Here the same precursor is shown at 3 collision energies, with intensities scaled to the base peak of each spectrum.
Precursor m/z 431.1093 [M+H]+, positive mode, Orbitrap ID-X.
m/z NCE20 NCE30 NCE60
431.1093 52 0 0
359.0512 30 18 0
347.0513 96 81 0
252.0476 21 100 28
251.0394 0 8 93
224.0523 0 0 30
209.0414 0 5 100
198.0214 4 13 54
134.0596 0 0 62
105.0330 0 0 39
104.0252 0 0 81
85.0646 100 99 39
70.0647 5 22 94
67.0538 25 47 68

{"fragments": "359.0512 C17H15N2O3S2+, 347.0513 C16H15N2O3S2+, 252.0476 C15H10NOS+, 224.0523 C14H10NS+, 198.0214 C8H8NO3S+, 105.0330 C7H5O+, 104.0252 C7H4O+, 85.0646 C5H9O+", "formula": "C21H22N2O4S2", "class": "Benzenoids > Benzene and substituted derivatives > Benzenesulfonamides", "smiles": "c12ccc(NC(=O)c3ccc(S(=O)(=O)N(C)CC4CCCO4)cc3)cc1ccs2"}
